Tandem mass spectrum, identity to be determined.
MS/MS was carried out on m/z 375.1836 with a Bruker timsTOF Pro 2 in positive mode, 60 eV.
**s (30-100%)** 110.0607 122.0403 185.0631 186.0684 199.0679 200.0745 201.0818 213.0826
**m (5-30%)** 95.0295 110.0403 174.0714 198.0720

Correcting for [M+H]+, the parent compound comes out at 375.1836 - 1.0073 = 374.1763 Da.
Note: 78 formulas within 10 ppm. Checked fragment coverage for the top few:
C12H23FN10OS +0.6 ppm, 92%
C19H23FN4O3 +2.4 ppm, 100%
C19H26N4O2S -3.5 ppm, 95%
Peak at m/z 95.0295: consistent with C6H4F+ from C19H23FN4O3, impossible for C19H26N4O2S.
The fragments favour C19H23FN4O3 (+2.4 ppm; RDBE 10).
With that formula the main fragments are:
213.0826 C13H10FN2+, loss of C6H14N2O3
201.0818 C12H10FN2+, loss of C7H14N2O3
200.0745 C12H9FN2+, loss of C7H15N2O3
199.0679 C12H8FN2+, loss of C7H16N2O3
198.0720 C13H9FN+, loss of C6H15N3O3
Formula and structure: C19H23FN4O3; COC(C)C(=O)NCC1CC(=O)N(C)C1c1cnn(-c2ccc(F)cc2)c1
Similar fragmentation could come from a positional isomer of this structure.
